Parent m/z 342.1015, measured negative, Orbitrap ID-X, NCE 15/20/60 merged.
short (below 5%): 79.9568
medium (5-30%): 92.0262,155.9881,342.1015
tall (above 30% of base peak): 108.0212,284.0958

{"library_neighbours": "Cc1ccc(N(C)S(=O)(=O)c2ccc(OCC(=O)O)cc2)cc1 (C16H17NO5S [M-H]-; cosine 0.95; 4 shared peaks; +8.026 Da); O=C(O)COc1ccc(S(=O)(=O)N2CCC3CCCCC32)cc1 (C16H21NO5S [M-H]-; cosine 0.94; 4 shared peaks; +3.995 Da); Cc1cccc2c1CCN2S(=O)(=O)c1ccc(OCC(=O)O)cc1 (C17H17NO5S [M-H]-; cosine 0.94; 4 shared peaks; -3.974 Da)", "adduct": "[M-H]-", "formula": "C15H21NO6S", "precursor_ion": "C15H20NO6S-", "fragments": "284.0958 C13H18NO4S-; 155.9881 C6H4O3S-; 92.0262 C6H4O-", "groups": "carboxylic acid, sulfonamide, benzene ring", "smiles": "CN(CC1CCOCC1)S(=O)(=O)c1ccc(OCC(=O)O)cc1"}
